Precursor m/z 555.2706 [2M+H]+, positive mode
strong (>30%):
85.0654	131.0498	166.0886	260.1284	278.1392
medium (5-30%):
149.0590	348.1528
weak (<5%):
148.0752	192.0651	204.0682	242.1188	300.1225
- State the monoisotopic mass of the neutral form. 277.1314
- MolecularFormula: C15H19NO4
- MS2 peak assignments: 278.1392 C15H20NO4+; 260.1284 C15H18NO3+; 166.0886 C9H12NO2+; 131.0498 C9H7O+; 85.0654 C5H9O+
- Which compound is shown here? 4-{2-[(5-methyloxolan-2-yl)formamido]ethyl}benzoic acid
- Connectivity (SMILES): c1cc(C(=O)O)ccc1CCNC(=O)C1CCC(C)O1
- Instrument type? Bruker timsTOF Pro 2
- Collision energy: 40 eV
- Collision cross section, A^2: 223.4
